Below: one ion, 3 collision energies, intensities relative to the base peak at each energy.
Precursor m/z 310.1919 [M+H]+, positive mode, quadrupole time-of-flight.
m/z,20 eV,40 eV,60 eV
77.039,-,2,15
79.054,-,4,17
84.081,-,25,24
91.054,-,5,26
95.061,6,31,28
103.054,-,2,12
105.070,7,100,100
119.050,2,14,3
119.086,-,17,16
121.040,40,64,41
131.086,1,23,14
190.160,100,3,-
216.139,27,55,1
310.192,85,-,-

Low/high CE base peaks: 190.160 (C13H20N+) / 105.070 (C8H9+).
Question: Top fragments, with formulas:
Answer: 216.139 C14H18NO+, 190.160 C13H20N+, 131.086 C10H11+, 121.040 C6H5N2O+, 119.086 C9H11+, 105.070 C8H9+, 103.054 C8H7+, 95.061 C5H7N2+
Question: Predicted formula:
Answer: C19H23N3O
Question: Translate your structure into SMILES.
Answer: Cc1ccc(C2C(C)CCCN2C(=O)Nc2ccncc2)cc1
